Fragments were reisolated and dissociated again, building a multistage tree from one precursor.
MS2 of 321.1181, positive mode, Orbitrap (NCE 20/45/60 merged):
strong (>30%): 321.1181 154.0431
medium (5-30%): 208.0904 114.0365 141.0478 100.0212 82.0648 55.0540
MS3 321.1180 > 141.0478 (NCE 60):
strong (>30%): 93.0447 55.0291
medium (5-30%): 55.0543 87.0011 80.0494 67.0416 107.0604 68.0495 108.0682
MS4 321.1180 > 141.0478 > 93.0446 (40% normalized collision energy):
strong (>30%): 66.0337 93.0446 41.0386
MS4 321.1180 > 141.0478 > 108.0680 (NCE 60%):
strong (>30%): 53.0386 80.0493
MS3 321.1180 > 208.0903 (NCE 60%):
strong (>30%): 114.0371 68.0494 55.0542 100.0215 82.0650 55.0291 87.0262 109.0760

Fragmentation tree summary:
C15H18FN4OS+ -(C5H4FNO)-> C10H14N3S+
{"adduct": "[M+H]+", "formula": "C15H17FN4OS", "smiles": "C1CC1c1nsc(N2CCC(COc3ccc(F)cn3)C2)n1"}
